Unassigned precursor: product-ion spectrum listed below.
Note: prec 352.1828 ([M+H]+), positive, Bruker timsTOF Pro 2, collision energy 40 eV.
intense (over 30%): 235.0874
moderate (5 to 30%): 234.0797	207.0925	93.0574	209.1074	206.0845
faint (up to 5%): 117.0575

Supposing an [M+H]+ ion, M works out to 352.1828 - 1.0073 = 351.1755 Da.
41 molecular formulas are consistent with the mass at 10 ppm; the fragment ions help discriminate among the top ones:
C18H23F2N3O2 -0.9 ppm, 96%
C19H27FNO2P -2.3 ppm, 100%
C21H22FN3O +2.4 ppm, 100%
C20H27ClFNO -2.8 ppm, 100%
Result: C21H22FN3O (+2.4 ppm, RDBE 12). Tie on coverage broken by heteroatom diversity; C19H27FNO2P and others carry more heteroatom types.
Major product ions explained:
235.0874 C15H11N2O+, loss of C6H12FN
234.0797 C15H10N2O+, loss of C6H13FN
209.1074 C14H13N2+, loss of C7H10FNO
93.0574 C6H7N+, loss of C15H16FN2O
Formula C21H22FN3O - structure c1(Cn2c(C(=O)NCCC3(F)CCC3)cc3ccccc32)ccncc1.
